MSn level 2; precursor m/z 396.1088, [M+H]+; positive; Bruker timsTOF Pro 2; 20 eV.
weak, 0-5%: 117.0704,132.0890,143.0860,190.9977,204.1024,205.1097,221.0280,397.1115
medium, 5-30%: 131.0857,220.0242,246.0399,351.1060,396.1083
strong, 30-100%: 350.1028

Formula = C19H19F2NO4S
Smiles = Cc1ccc(S(=O)(=O)N2CCC(C(=O)O)(c3ccccc3)CC2)c(F)c1F
Name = 1-(2,3-difluoro-4-methylbenzenesulfonyl)-4-phenylpiperidine-4-carboxylic acid
